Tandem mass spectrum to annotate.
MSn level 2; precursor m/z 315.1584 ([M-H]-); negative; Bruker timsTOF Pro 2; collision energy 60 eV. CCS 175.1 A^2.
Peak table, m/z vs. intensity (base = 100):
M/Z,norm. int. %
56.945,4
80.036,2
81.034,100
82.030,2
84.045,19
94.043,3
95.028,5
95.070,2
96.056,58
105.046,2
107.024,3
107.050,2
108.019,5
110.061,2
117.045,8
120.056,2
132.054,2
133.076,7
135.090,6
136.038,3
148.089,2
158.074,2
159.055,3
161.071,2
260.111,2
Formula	C15H20N6O2
Smiles	CN1C(=O)CCC(C(=O)Nc2nccn2C)C1c1nccn1C
